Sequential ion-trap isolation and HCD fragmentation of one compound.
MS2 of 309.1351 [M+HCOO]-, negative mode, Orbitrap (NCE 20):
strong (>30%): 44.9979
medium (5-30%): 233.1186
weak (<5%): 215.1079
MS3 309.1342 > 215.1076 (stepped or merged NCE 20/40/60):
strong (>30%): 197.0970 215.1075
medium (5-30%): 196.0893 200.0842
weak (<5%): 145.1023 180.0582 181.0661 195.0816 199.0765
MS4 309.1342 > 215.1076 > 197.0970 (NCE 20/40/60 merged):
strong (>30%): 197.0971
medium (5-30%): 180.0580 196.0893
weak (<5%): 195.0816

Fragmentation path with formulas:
C16H21O6- -(C2H6O4)-> C14H15O2- -(H2O)-> C14H13O-
1. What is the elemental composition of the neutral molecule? C15H20O4
2. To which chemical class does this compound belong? Lipids and lipid-like molecules > Prenol lipids
3. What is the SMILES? CC1=C2C(=CC(C)(CO)C2O)C(=O)C(C)(O)C12CC2
4. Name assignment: (3S,6S,7R)-illudin S
5. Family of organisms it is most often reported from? Omphalotaceae
